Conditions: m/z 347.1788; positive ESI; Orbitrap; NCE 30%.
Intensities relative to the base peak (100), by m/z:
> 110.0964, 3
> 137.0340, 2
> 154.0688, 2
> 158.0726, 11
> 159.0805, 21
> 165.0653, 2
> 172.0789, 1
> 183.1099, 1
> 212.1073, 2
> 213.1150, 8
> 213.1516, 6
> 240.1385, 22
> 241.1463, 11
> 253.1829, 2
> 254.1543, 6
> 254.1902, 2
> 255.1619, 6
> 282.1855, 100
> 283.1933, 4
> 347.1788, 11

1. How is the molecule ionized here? [M+H]+
2. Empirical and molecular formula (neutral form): C19H26N2O2S
3. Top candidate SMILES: C1CCC2(CCCS(=N)(=O)C2)N1C(=O)c1cccc(C2CCC2)c1
